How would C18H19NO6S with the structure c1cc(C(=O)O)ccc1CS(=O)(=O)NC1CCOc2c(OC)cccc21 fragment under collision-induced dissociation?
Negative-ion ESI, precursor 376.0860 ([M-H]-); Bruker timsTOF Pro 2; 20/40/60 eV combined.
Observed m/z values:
[108.021   4% "C6H4O2-" | 134.025   5% | 135.032   20% | 135.046   9% "C8H7O2-" | 149.024   13% | 150.056   31% "C8H8NO2-" | 176.071   3% "C10H10NO2-" | 242.049   81% "C10H12NO4S-" | 312.124   3% | 332.097   3% "C17H18NO4S-" | 348.055   22% "C16H14NO6S-" | 376.086   100% "C18H18NO6S-"]
CCS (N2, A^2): 191.2
